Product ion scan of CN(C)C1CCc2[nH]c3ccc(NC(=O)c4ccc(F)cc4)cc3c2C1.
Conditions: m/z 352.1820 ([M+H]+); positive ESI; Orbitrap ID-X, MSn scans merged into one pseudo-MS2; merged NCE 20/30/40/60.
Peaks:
74.0148 3
75.0226 23 C6H3+
95.0289 4 C6H4F+
113.0394 14
123.0239 90 C7H4FO+
123.0347 13
157.0884 2 C11H11N+
167.0729 7 C12H9N+
168.0809 16 C12H10N+
183.0919 9 C12H11N2+
184.0759 3 C12H10NO+
184.0996 5 C12H12N2+
186.0914 11
289.1139 4 C19H14FN2+
307.1243 100 C19H16FN2O+
352.1822 5 C21H23FN3O+
